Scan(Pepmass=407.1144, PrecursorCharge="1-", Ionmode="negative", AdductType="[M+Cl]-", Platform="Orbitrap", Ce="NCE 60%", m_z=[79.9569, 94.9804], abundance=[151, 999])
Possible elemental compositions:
C21H19F3N2O (+0.1 ppm), C19H16N8O (+0.8 ppm), C15H21FN4O6 (+1.3 ppm), C11H20F4N8S (-4.8 ppm), C10H23Cl2FN10 (-4.9 ppm); 51 CHNOPSFCl formulas within 5 ppm
Which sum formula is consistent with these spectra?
C19H16N8O
